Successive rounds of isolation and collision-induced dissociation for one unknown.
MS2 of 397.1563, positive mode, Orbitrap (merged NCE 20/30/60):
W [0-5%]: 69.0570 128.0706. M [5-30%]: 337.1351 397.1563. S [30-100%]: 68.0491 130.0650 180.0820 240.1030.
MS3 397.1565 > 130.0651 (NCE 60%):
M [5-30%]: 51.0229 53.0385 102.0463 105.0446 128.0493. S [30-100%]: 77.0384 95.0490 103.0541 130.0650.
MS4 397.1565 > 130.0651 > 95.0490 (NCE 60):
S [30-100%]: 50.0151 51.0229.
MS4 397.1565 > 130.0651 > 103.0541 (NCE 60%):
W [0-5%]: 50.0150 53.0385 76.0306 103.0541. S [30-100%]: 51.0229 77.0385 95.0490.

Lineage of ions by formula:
C22H22FN2O4+ -(C13H14FNO4)-> C9H8N+ -(CHN)-> C8H7+
{"adduct": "[M+H]+", "formula": "C22H21FN2O4", "smiles": "COC(=O)C1CC(Oc2ccccc2F)CN1C(=O)Cc1c[nH]c2ccccc12"}
